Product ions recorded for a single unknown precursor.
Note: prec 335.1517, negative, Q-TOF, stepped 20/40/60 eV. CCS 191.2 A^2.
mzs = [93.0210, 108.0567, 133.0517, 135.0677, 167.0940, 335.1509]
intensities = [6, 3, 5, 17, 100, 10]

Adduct [M-H]- -> M = 335.1517 + 1.0073 = 336.1590 Da
Tolerance 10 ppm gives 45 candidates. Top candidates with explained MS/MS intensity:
C12H20N10S -1.0 ppm, 100%
C19H20N4O2 +1.0 ppm, 100%
C18H24O6 +5.0 ppm, 100%
C15H16N10 +9.0 ppm, 100%
Product-ion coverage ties C19H20N4O2 with C18H24O6; formula assigned as C19H20N4O2 (+1.0 ppm, RDBE 12).
Observed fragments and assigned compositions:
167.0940 C7H11N4O-, loss of C12H8O
135.0677 C6H7N4-, loss of C13H12O2
133.0517 C6H5N4-, loss of C13H14O2
93.0210 C3HN4-, loss of C16H18O2
Which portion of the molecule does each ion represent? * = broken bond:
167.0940 *N1CC(OC)CC1c1ncn[nH]1
135.0677 *C1CC(c2ncn[nH]2)N(*)C1
133.0517 *C1CC(c2ncn[nH]2)N(*)C1
The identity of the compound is COC1CC(c2ncn[nH]2)N(C(=O)Cc2cccc3ccccc23)C1, formula C19H20N4O2.
